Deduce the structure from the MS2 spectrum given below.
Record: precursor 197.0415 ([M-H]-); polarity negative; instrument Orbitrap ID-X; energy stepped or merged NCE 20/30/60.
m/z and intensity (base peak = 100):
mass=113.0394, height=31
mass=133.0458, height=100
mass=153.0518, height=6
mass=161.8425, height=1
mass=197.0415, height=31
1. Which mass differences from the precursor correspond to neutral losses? CO2 (carbon dioxide) to 153.0518
2. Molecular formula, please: C10H8F2O2
3. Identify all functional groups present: carboxylic acid; benzene ring; aryl fluoride
4. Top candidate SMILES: O=C(O)C1CC1c1cccc(F)c1F
